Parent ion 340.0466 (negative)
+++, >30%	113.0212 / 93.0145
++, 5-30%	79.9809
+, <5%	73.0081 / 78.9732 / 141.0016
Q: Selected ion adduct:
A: [M-H]-
Q: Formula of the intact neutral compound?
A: C15H13F2NO4S
Q: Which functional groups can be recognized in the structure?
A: carboxylic acid; sulfonamide; benzene ring; aryl fluoride
Q: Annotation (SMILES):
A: CC(NS(=O)(=O)c1cccc(C(=O)O)c1)c1cc(F)ccc1F
Q: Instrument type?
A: Bruker timsTOF Pro 2
Q: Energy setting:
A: 60 eV
Q: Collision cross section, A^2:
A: 166.5
